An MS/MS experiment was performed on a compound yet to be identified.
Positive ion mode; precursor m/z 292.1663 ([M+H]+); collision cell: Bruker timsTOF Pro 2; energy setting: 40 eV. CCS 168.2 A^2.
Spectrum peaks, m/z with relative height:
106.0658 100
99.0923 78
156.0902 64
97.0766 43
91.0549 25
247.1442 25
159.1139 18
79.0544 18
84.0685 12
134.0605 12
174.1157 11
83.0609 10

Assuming [M+H]+, what neutral mass results? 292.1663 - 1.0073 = 291.1590 Da.
We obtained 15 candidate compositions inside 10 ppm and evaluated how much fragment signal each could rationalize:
C15H21N3O3 +2.5 ppm, 100%
C9H22N7O2P +6.1 ppm, 97%
C8H18FN9O2 +7.8 ppm, 97%
Parsimony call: C15H21N3O3 (+2.5 ppm, RDBE 7) beats C9H22N7O2P, which covers the fragments equally but needs more heteroatom kinds.
Subformula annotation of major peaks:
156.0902 C7H12N2O2+, loss of C8H10NO
106.0658 C7H8N+, loss of C8H14N2O3
99.0923 C5H11N2+, loss of C10H11NO3
97.0766 C5H9N2+, loss of C10H13NO3
91.0549 C7H7+, loss of C8H15N3O3; benzyl/tropylium
Observed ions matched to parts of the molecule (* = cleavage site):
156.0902 *N1CCN(CC(=O)OC)CC1
99.0923 *CN1CCN(*)CC1
97.0766 *CN1CCN(*)CC1
91.0549 *C(*)c1ccccc1
Confirmed: C1CN(CC(=O)OC)CCN1C(C(N)=O)c1ccccc1 (C15H21N3O3).
